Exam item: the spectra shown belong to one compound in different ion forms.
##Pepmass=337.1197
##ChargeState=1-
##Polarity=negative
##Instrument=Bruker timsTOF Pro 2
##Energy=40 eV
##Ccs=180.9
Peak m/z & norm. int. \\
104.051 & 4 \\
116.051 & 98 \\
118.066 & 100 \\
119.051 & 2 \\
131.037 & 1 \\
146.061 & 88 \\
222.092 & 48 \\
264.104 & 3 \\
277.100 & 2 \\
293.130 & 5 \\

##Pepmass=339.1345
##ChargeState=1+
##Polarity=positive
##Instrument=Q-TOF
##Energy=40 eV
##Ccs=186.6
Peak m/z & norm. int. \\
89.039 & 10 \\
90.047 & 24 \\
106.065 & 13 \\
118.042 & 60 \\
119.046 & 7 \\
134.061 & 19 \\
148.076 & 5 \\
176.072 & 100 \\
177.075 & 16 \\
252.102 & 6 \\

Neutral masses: 338.1270 from 337.1197 as [M-H]-; 338.1272 from 339.1345 as [M+H]+.
{"formula": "C19H18N2O4", "fragments": "from the [M-H]- precursor, 293.130 C18H17N2O2-, 222.092 C15H12NO-, 146.061 C9H8NO-, 118.066 C8H8N-, 116.051 C8H6N-", "smiles": "CC(=O)NCc1ccc(C(=O)N2CCc3cc(C(=O)O)ccc32)cc1"}
